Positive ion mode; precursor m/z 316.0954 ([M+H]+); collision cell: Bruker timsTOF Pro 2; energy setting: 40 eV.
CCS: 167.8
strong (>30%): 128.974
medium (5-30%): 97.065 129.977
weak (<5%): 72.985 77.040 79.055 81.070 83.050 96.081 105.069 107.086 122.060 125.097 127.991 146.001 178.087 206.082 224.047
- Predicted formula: C14H18ClNO5
- List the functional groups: carboxylic acid, amide, furan, aryl chloride
- 2D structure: CCOC1CC(NC(=O)c2ccc(Cl)o2)(C(=O)O)C1(C)C
